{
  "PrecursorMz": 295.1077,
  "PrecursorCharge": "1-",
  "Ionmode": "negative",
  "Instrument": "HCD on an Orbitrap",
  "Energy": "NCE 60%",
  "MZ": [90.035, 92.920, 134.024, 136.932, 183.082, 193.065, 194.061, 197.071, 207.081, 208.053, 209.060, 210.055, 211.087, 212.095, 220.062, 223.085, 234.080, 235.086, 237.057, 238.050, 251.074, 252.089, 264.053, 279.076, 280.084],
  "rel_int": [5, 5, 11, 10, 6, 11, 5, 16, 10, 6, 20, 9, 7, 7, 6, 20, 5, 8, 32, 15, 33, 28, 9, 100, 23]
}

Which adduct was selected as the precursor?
[M-H]-
Formulas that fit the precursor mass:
C12H16F4N2O2 (+0.6 ppm), C7H17ClF4N6 (+3.5 ppm), C17H16N2O3 (-3.8 ppm), C10H21N2O6P (+4.2 ppm); 19 CHNOPSFCl formulas within 5 ppm
Which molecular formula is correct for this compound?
C17H16N2O3
Precursor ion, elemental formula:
C17H15N2O3-
Annotate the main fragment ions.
280.084 C16H12N2O3-; 279.076 C16H11N2O3-; 264.053 C15H8N2O3-; 252.089 C15H12N2O2-; 235.086 C15H11N2O-; 220.062 C14H8N2O-
Canonical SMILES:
COc1ccc(-c2c(-c3ccc(O)cc3O)n[nH]c2C)cc1
